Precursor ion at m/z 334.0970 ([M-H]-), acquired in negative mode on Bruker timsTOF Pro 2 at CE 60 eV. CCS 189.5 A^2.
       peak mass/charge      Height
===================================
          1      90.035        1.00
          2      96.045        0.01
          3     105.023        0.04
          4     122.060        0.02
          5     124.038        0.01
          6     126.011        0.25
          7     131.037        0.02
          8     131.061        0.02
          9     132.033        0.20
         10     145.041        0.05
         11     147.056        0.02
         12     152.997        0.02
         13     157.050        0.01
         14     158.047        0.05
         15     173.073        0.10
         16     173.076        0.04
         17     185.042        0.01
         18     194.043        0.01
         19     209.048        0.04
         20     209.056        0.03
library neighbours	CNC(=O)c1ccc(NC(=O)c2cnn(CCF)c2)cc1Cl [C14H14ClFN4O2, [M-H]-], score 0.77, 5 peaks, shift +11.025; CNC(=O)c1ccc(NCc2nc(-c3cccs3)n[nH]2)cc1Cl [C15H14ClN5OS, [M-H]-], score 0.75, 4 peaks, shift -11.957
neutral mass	335.1037
candidate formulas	C16H18ClN3O3 (+1.8 ppm), C8H16F3N5O6 (-3.0 ppm), C9H14F5N5O3 (+7.7 ppm); 73 CHNOPSFCl formulas within 10 ppm
formula	C16H18ClN3O3
name	2-chloro-N-cyclopropyl-4-[2-(cyclopropylformamido)acetamido]benzamide
smiles	O=C(CNC(=O)C1CC1)Nc1ccc(C(=O)NC2CC2)c(Cl)c1
